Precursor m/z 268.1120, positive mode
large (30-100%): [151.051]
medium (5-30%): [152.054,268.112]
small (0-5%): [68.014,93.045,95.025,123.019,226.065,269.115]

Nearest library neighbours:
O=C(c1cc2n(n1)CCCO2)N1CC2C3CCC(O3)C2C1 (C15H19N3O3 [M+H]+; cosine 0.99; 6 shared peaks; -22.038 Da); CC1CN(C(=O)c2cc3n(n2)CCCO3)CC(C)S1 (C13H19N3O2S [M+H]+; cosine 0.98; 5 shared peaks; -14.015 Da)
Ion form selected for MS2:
[M+H]+
Which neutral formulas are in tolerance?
C20H13N (-0.3 ppm), C10H11F2N7 (+1.2 ppm), C12H17N3O2S (+2.2 ppm), C14H18ClNO2 (+7.9 ppm), C14H15F2NO2 (-8.8 ppm); 19 CHNOPSFCl formulas within 10 ppm
Chemical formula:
C12H17N3O2S
Give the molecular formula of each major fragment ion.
151.051 C7H7N2O2+, 95.025 C4H3N2O+
Equivalents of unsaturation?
6
Compound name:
3-methyl-4-{5H,6H,7H-pyrazolo[3,2-b][1,3]oxazine-2-carbonyl}thiomorpholine
Which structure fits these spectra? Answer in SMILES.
CC1CSCCN1C(=O)c1cc2n(n1)CCCO2
Instrument:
Bruker timsTOF Pro 2
Which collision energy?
stepped 20/40/60 eV
Collision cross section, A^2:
158.7
